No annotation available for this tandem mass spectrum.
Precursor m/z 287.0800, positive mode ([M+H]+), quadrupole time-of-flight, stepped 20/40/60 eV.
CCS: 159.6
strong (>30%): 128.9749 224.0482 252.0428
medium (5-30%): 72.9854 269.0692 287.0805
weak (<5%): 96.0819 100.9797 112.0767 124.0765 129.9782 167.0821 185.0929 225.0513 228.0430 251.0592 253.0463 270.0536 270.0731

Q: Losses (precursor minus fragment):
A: H2O (water) to 269.0692
Q: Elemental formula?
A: C12H15ClN2O4
Q: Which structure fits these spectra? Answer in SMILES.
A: NC(=O)CC1(O)CCCN(C(=O)c2ccc(Cl)o2)C1
Q: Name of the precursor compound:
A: 2-[1-(5-chlorofuran-2-carbonyl)-3-hydroxypiperidin-3-yl]acetamide
